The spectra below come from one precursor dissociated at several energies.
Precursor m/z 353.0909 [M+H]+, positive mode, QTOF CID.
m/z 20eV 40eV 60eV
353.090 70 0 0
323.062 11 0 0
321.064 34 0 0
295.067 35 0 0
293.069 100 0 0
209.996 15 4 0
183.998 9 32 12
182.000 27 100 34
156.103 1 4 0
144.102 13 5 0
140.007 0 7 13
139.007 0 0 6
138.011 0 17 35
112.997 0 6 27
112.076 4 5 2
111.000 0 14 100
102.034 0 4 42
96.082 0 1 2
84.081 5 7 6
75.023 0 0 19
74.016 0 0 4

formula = C16H17ClN2O5
smiles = COC(=O)C1CCN(C(=O)Cn2c(=O)oc3cc(Cl)ccc32)CC1
name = methyl 1-[2-(6-chloro-2-oxo-2,3-dihydro-1,3-benzoxazol-3-yl)acetyl]piperidine-4-carboxylate
